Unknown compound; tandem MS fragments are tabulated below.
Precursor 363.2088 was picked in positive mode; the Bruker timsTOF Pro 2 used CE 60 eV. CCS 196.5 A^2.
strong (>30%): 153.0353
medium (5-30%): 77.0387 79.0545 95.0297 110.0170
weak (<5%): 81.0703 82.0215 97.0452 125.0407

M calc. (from [M+H]+): 363.2088 - 1.0073 = 362.2015 Da
Taking C20H27FN2O3 from the 41 candidates at 10 ppm (+2.6 ppm error, RDBE 8).
What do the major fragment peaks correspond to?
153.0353 C8H6FO2+, loss of C12H22N2O
110.0170 C6H3FO+, loss of C14H25N2O2
95.0297 C6H4F+, loss of C14H24N2O3
79.0545 C6H7+, loss of C14H21FN2O3
77.0387 C6H5+, loss of C14H23FN2O3; phenyl
For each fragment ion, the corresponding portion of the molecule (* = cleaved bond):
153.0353 *C(=O)c1ccc(OC)cc1F
110.0170 *Oc1ccc(*)c(F)c1
95.0297 *c1ccc(*)c(F)c1
Match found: C20H27FN2O3 / COc1ccc(C(=O)N2CCN(C(=O)CCC3CCCC3)CC2)c(F)c1
